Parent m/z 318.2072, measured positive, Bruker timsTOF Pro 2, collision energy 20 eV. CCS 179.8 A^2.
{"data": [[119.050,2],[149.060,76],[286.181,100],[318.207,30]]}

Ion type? [M+H]+. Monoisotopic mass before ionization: 317.1991. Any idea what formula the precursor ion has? C19H28NO3+. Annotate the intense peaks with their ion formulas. 286.181 C18H24NO2+, 149.060 C9H9O2+. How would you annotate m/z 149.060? C9H9O2+. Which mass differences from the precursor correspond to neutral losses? CH4O (methanol) to 286.181. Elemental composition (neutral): C19H27NO3. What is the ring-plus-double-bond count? 7. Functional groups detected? amide; methoxy; benzene ring; piperidine. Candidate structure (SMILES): COCc1ccccc1C(=O)N1CCC(OC2CCCC2)CC1.
